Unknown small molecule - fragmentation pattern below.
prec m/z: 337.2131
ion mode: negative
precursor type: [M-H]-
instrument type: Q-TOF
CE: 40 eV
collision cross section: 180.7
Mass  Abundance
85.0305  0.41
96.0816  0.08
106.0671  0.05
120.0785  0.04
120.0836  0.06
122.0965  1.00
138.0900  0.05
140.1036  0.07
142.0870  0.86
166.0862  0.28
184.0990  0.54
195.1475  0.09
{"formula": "C18H30N2O4", "groups": "amide; morpholine", "name": "N-(1-{7,7-dimethyl-2,6-dioxa-9-azaspiro[4.5]decane-9-carbonyl}cyclohexyl)acetamide", "smiles": "CC(=O)NC1(C(=O)N2CC(C)(C)OC3(CCOC3)C2)CCCCC1"}
